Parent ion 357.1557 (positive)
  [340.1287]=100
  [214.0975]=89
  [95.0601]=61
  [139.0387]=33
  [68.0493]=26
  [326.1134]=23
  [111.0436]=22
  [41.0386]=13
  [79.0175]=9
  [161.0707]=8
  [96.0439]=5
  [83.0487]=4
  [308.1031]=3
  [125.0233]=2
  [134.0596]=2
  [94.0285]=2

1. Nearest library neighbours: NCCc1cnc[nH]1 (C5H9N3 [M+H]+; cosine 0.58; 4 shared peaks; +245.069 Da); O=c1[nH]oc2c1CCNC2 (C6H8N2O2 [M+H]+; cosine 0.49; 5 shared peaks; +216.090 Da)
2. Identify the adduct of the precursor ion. [M+NH4]+
3. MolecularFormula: C18H17N3O4
4. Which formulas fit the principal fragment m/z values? 340.1287 C18H18N3O4+; 326.1134 C17H16N3O4+; 214.0975 C12H12N3O+; 139.0387 C7H7O3+; 111.0436 C6H7O2+; 83.0487 C5H7O+; 79.0175 C5H3O+; 41.0386 C3H5+
5. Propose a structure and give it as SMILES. COC(=O)c1ccc(Cn2nc(C3CC3)n(-c3ccccc3)c2=O)o1
6. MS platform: Orbitrap ID-X, MSn scans merged into one pseudo-MS2
7. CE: NCE 15/20/40/60 merged
